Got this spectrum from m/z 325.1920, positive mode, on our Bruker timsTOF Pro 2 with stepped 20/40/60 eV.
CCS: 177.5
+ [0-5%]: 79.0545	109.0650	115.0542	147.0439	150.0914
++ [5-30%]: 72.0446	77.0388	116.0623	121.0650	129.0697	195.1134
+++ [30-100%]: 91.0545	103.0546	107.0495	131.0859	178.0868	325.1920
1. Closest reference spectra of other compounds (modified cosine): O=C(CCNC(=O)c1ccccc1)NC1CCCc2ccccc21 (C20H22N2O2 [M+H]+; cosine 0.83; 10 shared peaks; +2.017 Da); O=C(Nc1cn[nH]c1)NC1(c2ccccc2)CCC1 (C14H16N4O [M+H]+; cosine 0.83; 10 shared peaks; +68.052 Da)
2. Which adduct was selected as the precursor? [M+H]+
3. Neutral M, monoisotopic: 324.1838
4. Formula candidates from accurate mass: C14H30Cl2N4 (-0.1 ppm), C20H24N2O2 (+2.9 ppm), C10H22F2N8O2 (+4.1 ppm), C15H30FO4P (-5.7 ppm); 27 CHNOPSFCl formulas within 10 ppm
5. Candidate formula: C20H24N2O2
6. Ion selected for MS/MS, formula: C20H25N2O2+
7. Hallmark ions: 91.0545 = benzyl/tropylium; 77.0388 = phenyl
8. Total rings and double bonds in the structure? 10
9. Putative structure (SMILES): CNC(=O)COc1ccccc1CNCC1(c2ccccc2)CC1
